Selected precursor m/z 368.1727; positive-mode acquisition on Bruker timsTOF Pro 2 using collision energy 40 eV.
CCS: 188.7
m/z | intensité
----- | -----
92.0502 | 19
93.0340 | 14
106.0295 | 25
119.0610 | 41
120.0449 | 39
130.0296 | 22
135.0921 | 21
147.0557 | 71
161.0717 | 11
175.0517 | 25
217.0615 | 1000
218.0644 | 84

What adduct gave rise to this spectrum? [M+H]+. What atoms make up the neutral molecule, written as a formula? C19H21N5O3. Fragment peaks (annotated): 217.0615 C11H9N2O3+, 147.0557 C8H7N2O+, 119.0610 C7H7N2+. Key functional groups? amide, benzene ring, piperidine, pyrazole. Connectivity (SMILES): c1ccc(OCc2noc(C)n2)cc1C(=O)N1CCCCC1c1cn[nH]c1.
